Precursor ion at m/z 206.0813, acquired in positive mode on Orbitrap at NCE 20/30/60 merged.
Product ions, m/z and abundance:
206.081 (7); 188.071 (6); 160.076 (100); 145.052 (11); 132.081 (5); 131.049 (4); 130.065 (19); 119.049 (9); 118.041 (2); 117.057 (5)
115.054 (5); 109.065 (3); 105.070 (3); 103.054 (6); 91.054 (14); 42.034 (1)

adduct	[M+H]+
formula	C11H11NO3
smiles	O=C(O)CN1CCc2ccccc2C1=O
